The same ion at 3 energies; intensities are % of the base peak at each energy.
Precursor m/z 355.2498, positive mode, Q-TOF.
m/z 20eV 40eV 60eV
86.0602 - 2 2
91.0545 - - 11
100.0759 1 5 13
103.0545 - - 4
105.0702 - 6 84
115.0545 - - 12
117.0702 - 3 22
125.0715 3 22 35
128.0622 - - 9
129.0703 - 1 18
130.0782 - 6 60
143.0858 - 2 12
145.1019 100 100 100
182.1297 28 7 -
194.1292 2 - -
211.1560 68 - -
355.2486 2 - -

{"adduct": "[M+H]+", "fragments": "211.1560 C10H19N4O+; 182.1297 C9H16N3O+; 145.1019 C11H13+; 143.0858 C11H11+; 130.0782 C10H10+; 129.0703 C10H9+; 125.0715 C6H9N2O+; 117.0702 C9H9+", "formula": "C21H30N4O", "smiles": "C1COC(CNC2CCCc3ccc(C)cc32)C(c2ccnn2C)N1C"}
